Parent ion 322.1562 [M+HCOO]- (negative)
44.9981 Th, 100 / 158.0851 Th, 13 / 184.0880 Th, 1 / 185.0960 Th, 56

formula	C18H19N3
smiles	Cc1nc(-c2cccc(NCc3ccccc3)c2)[nH]c1C
instrument	Orbitrap ID-X
collision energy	NCE 60
